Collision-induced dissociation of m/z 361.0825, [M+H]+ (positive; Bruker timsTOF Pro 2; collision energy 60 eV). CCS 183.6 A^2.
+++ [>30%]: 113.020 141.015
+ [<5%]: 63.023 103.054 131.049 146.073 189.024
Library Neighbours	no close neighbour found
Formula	C18H14F2N2O2S
Fragments	141.015 C7H3F2O+, 113.020 C6H3F2+
Smiles	COc1ccc(-c2nc(NC(=O)c3ccc(F)cc3F)sc2C)cc1
